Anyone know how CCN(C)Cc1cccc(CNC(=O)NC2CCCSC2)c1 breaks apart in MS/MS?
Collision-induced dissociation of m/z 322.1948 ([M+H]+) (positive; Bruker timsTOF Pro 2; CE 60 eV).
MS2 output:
++, 5–30 %: m/z 67.0545 [C5H7+]	77.0387 [C6H5+]	85.0107 [C4H5S+]	91.0544 [C7H7+]	99.0266 [C5H7S+]	103.0543 [C8H7+]	104.0622 [C8H8+]	105.0699 [C8H9+]	120.0812 [C8H10N+]	146.0605 [C9H8NO+]
+++, > 30 %: m/z 101.0423 [C5H9S+]
CCS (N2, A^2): 176.3
